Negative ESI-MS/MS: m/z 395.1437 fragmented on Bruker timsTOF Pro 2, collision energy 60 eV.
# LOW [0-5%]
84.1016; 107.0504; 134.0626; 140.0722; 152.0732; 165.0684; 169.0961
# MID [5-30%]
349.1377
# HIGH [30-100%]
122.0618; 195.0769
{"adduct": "[M+HCOO]-", "neutral_mass": "350.1453", "precursor_ion": "C16H22F3N2O6-", "formula": "C15H21F3N2O4", "smiles": "O=C(N1CC2COCCC2(C(N)=O)C1)C1(C(F)(F)F)CCOCC1"}
